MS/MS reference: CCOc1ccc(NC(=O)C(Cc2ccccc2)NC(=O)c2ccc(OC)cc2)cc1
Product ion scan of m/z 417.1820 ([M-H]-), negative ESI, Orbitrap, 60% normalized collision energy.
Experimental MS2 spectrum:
major [over 30%]: 41.9979 [CNO-] 107.0366 [C6H5NO-] 134.0235 [C7H4NO2-] 237.0774 [C15H11NO2-]
